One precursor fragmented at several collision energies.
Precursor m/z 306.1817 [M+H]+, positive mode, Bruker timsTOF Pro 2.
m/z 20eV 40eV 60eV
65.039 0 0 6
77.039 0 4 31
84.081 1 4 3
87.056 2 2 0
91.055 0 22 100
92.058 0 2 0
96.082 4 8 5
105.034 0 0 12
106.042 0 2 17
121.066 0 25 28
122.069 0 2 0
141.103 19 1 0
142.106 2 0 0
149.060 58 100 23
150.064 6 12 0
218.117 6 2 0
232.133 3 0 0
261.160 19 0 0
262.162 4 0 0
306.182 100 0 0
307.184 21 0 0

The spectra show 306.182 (C16H24N3O3+) as the strongest signal at low energy, with 91.055 (C7H7+) taking its place at high energy.
Question: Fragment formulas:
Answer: 261.160 C15H21N2O2+, 149.060 C9H9O2+, 141.103 C7H13N2O+, 121.066 C8H9O+, 105.034 C7H5O+, 91.055 C7H7+, 77.039 C6H5+
Question: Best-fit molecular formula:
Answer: C16H23N3O3
Question: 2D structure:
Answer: COc1cc(C(=O)NC2CCN(CC(N)=O)CC2)ccc1C
